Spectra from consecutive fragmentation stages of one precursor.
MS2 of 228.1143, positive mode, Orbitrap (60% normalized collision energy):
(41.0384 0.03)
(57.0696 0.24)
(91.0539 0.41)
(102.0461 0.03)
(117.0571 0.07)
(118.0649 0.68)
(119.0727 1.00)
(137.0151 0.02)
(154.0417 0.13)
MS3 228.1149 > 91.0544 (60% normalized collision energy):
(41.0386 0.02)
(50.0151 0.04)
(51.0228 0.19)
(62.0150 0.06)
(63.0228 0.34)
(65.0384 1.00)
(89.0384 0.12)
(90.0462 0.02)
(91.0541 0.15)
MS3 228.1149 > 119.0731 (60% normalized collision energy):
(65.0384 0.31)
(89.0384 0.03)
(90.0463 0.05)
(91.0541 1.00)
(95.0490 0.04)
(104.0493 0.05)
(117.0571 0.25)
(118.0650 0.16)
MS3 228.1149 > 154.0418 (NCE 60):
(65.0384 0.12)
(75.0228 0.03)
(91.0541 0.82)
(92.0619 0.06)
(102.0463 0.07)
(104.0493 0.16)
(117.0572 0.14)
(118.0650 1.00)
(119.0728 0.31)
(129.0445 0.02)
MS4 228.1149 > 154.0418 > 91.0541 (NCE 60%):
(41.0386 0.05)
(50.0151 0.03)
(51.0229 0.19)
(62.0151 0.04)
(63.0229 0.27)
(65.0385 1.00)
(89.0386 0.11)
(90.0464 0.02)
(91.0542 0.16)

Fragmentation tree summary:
C12H19ClNO+ -(C5H12ClNO)-> C7H7+
C12H19ClNO+ -(C4H10ClO)-> C8H9N+
C12H19ClNO+ -(C4H10O)-> C8H9ClN+ -(CH2ClN)-> C7H7+
- Adduct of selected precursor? [M+H]+
- What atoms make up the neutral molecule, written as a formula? C12H18ClNO
- Structural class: Benzenoids > Benzene and substituted derivatives > Halobenzenes
- Deduced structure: OC(CNC(C)(C)C)c1ccccc1Cl
